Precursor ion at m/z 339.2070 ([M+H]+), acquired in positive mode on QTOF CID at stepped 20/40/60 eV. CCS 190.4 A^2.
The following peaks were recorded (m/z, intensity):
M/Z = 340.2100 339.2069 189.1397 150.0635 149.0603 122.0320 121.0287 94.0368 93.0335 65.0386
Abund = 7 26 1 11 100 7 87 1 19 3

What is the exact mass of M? 338.1994
Give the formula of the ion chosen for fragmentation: C21H27N2O2+
Formula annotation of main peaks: 149.0603 C9H9O2+, 121.0287 C7H5O2+, 93.0335 C6H5O+, 65.0386 C5H5+
Formula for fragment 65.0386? C5H5+
Neutral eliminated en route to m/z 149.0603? C12H18N2
Top-ranked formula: C21H26N2O2
Sum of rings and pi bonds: 10
Functional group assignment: amide, tertiary amine, benzene ring, piperazine
Give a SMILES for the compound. CCOc1ccc(C(=O)N2CCN(CCc3ccccc3)CC2)cc1
